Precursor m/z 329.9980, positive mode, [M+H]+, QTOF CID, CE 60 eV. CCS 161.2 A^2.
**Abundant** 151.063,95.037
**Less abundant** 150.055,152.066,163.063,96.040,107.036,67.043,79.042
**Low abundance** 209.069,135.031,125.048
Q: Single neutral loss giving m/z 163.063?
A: C3H4BrO3
Q: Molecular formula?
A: C12H12BrNO5
Q: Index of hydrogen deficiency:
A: 7
Q: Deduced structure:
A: O=C(COC(C)=O)Nc1cc2c(cc1Br)OCCO2
Q: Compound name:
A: [(7-bromo-2,3-dihydro-1,4-benzodioxin-6-yl)carbamoyl]methyl acetate
